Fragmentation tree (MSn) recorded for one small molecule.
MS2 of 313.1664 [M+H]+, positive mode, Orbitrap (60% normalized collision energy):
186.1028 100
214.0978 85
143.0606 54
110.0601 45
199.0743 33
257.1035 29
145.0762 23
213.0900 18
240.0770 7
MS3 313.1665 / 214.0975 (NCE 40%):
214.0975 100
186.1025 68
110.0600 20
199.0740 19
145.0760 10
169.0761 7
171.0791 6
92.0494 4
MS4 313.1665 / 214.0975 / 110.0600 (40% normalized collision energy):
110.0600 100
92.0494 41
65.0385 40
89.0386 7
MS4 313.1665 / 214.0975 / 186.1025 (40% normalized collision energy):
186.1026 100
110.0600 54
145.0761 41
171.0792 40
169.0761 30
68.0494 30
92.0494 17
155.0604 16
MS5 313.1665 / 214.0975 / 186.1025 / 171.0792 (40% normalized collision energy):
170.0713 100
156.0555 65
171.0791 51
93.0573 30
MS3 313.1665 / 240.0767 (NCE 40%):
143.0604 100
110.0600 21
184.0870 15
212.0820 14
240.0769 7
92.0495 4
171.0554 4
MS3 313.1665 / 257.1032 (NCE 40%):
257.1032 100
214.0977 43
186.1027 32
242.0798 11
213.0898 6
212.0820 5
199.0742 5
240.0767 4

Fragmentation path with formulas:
C17H21N4O2+, minus C5H9NO gives C12H12N3O+, minus CO gives C11H12N3+, minus CH3 gives C10H9N3+
C17H21N4O2+, minus C4H11N gives C13H10N3O2+
C17H21N4O2+, minus C4H8 gives C13H13N4O2+
Which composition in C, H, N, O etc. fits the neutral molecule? C17H20N4O2
Canonical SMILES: CCC(C)NC(=O)c1cc2c(=O)n3cccc(C)c3nc2n1C
